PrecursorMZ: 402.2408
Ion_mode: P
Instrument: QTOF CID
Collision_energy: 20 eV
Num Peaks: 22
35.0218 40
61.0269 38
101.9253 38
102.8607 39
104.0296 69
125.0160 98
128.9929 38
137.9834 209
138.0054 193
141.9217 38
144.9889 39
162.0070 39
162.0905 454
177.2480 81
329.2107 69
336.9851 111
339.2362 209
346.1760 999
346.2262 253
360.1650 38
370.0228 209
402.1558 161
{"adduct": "[M+H]+", "candidate_formulas": "C14H36ClN7O2S (-1.1 ppm), C22H31N3O4 (+5.2 ppm), C12H29F2N9O4 (+6.1 ppm), C23H32FN3S (+8.5 ppm); 58 CHNOPSFCl formulas within 10 ppm", "formula": "C22H31N3O4", "smiles": "COc1ccc2c(ccn2CC(=O)N2CCC(NC(=O)OC(C)(C)C)CC2C)c1"}
